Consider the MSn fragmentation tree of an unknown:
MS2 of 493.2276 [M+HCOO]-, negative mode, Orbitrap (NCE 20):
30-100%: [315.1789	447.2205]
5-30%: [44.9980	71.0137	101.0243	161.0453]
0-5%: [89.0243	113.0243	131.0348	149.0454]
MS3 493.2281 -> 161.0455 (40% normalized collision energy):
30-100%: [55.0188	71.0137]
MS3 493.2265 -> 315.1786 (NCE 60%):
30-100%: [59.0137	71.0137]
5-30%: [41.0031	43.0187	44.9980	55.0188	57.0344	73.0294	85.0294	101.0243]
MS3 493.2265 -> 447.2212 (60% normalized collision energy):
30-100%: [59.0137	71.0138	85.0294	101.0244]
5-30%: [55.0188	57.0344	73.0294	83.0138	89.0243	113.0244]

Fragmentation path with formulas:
C22H37O12- -(C16H28O7)-> C6H9O5-
C22H37O12- -(CH2O2)-> C21H35O10-
What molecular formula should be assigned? C21H36O10
How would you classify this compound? Fatty Acyls / Fatty acyl glycosides
Biosynthetic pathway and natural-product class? Terpenoids > Monoterpenoids
Annotation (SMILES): C=CC(C)(CCC=C(C)C)OC1OC(COC2OCC(O)C(O)C2O)C(O)C(O)C1O
Which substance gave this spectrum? (R)-Linalyl beta-vicianoside
